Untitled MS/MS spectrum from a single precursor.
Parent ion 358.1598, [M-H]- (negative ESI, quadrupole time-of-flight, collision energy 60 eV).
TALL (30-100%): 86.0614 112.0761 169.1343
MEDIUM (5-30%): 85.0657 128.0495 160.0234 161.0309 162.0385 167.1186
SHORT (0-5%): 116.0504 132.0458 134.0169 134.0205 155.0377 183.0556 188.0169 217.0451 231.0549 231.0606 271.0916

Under [M-H]-, neutral M equals 358.1598 + 1.0073 = 359.1671 Da.
For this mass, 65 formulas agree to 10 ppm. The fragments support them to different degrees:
C19H25N3O2S +0.9 ppm, 99%
C11H21N9O5 +1.4 ppm, 97%
C9H23F2N9O2S +2.0 ppm, 98%
C16H26FN3O3S -2.3 ppm, 97%
C12H22FN9OS +5.2 ppm, 99%
Candidate C19H25N3O2S preferred (+0.9 ppm, RDBE 9); candidates such as C12H22FN9OS achieve the same coverage only with more heteroatom kinds.
Formulas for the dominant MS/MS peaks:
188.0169 C10H6NOS-, loss of C9H18N2O
169.1343 C9H17N2O-, loss of C10H7NOS
167.1186 C9H15N2O-, loss of C10H9NOS
162.0385 C9H8NS-, loss of C10H16N2O2
161.0309 C9H7NS-, loss of C10H17N2O2
160.0234 C9H6NS-, loss of C10H18N2O2
112.0761 C6H10NO-, loss of C13H14N2OS
86.0614 C4H8NO-, loss of C15H16N2OS
85.0657 C5H9O-, loss of C14H15N3OS
Fragment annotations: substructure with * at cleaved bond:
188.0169 *C(=O)c1c[nH]cc1-c1ccc(C)s1
169.1343 *N1CCC(NC(=O)C(C)C)CC1
167.1186 *N1CCC(NC(=O)C(C)C)CC1
162.0385 *c1c[nH]cc1-c1ccc(C)s1
What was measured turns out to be Cc1ccc(-c2c[nH]cc2C(=O)N2CCC(NC(=O)C(C)C)CC2)s1, i.e. C19H25N3O2S.
